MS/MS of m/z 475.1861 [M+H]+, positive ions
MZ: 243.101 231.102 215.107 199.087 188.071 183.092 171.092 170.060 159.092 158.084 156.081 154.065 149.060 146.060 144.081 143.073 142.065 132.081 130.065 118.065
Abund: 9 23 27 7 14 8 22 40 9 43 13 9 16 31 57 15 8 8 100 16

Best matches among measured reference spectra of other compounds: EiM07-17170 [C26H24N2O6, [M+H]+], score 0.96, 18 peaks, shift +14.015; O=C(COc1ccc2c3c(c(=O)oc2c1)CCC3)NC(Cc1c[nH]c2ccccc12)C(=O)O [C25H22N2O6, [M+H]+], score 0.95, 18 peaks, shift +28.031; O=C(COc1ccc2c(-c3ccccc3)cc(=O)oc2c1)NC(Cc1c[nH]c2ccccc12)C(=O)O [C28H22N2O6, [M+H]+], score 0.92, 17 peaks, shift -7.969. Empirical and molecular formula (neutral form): C27H26N2O6. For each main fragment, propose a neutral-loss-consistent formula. 231.102 C14H15O3+, 215.107 C14H15O2+, 171.092 C11H11N2+, 170.060 C11H8NO+, 158.084 C10H10N2+, 144.081 C10H10N+, 130.065 C9H8N+, 118.065 C8H8N+. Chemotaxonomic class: Organic acids and derivatives / Carboxylic acids and derivatives. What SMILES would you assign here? C(=O)(COc1ccc2c3c(c(=O)oc2c1C)CCCC3)NC(Cc1c[nH]c2ccccc12)C(=O)O. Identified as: EiM07-17243. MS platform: Orbitrap ID-X. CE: NCE 60.
